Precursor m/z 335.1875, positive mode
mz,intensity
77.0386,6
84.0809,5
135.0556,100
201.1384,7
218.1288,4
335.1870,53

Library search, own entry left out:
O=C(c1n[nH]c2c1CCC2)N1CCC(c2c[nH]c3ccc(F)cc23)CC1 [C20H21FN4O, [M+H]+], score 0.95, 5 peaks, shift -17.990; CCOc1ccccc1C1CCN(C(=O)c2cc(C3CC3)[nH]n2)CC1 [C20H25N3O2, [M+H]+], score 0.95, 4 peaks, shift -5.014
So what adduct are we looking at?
[M+H]+
Which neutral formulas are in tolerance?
C20H22N4O (+2.6 ppm), C10H23FN10S (-2.9 ppm), C12H26F4N4S (-3.6 ppm); 31 CHNOPSFCl formulas within 10 ppm
Which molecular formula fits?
C20H22N4O
Structure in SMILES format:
O=C(c1n[nH]c2c1CCC2)N1CCC(c2c[nH]c3ccccc23)CC1
Name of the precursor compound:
3-(1-{1H,4H,5H,6H-cyclopenta[c]pyrazole-3-carbonyl}piperidin-4-yl)-1H-indole
Which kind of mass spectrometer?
Bruker timsTOF Pro 2
CE:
20/40/60 eV combined
Collision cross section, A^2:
186.4
